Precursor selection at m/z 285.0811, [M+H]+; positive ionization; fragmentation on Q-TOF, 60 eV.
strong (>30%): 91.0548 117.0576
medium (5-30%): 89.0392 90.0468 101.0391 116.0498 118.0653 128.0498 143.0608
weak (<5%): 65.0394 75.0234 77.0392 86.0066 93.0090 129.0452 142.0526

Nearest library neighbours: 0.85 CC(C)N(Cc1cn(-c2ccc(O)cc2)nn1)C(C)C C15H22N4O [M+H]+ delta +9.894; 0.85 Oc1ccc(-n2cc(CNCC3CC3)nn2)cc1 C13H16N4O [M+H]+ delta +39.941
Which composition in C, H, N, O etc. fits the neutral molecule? C14H12N4OS
Assign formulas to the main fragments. 118.0653 C8H8N+; 117.0576 C8H7N+; 116.0498 C8H6N+; 101.0391 C8H5+; 91.0548 C7H7+; 90.0468 C7H6+; 89.0392 C7H5+; 77.0392 C6H5+
Structure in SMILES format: Cc1cc(=O)n2nc(N3CCc4ccccc43)sc2n1
Which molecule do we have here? 2-(2,3-dihydro-1H-indol-1-yl)-7-methyl-5H-[1,3,4]thiadiazolo[3,2-a]pyrimidin-5-one
